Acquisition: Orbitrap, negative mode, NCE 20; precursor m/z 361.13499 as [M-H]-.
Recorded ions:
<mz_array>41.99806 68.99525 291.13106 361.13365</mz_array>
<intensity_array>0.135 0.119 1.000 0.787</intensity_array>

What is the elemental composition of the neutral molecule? C14H20F6N2O2
MS2 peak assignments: 291.13106 C11H17F6N2-, 68.99525 CF3-, 41.99806 CNO-
Are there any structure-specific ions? 41.99806 = cyanate
List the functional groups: amide, trifluoromethyl
Molecular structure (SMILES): FC(F)(F)C(=O)NC1CC(C)(C)CC(C)(CNC(=O)C(F)(F)F)C1
